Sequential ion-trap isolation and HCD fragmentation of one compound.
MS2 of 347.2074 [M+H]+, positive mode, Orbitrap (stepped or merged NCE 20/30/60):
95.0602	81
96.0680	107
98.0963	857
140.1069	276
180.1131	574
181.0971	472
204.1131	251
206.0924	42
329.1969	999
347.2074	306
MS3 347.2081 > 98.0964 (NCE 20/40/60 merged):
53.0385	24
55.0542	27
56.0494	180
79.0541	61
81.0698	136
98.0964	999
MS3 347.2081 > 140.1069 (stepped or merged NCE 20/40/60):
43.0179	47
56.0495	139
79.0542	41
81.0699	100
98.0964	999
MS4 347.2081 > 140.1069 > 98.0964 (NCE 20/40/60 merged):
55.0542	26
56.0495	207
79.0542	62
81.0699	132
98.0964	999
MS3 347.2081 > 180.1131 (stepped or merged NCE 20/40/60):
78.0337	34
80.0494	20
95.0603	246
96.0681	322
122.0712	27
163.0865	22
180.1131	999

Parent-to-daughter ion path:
C18H27N4O3+ -(C12H15N3O3)-> C6H12N+
C18H27N4O3+ -(C10H13N3O2)-> C8H14NO+ -(C2H2O)-> C6H12N+
C18H27N4O3+ -(C9H13NO2)-> C9H14N3O+
Which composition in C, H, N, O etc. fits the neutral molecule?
C18H26N4O3
Assigned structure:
CC(=O)NC1(C(=O)Nc2ccc(N3CCOCC3)cn2)CCCCC1
